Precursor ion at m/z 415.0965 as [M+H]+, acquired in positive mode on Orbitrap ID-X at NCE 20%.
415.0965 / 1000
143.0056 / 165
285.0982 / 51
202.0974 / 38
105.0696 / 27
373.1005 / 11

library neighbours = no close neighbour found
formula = C20H16ClFN4O3
smiles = CCOc1ccc(-n2ccn3c(=O)n(Cc4c(F)cccc4Cl)nc3c2=O)cc1
